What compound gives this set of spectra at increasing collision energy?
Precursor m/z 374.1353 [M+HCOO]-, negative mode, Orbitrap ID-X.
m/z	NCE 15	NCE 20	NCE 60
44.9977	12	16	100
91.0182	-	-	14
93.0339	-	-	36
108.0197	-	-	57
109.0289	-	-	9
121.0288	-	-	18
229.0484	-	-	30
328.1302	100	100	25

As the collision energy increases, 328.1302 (C17H18N3O4-) gives way to 44.9977 (CHO2-) as the dominant ion.
1. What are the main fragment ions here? 328.1302 C17H18N3O4-; 121.0288 C7H5O2-; 108.0197 C4H2N3O-; 93.0339 C6H5O-; 91.0182 C6H3O-; 44.9977 CHO2-
2. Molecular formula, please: C17H19N3O4
3. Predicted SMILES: O=C(Nc1cnn(CC2CCOCC2)c1)c1ccc2c(c1)OCO2
